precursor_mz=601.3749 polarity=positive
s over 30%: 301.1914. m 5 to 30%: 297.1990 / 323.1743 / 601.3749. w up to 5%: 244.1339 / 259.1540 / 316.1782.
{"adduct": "[2M+H]+", "neutral_mass": "300.1838", "formula": "C18H24N2O2", "fragments": "301.1914 C18H25N2O2+; 244.1339 C15H18NO2+", "rdbe": "8", "smiles": "c1ccccc1C1(C)CCCN1C(=O)C1CC(=O)NC1(C)C", "instrument": "Bruker timsTOF Pro 2", "collision_energy": "20 eV", "ccs": "242.6"}
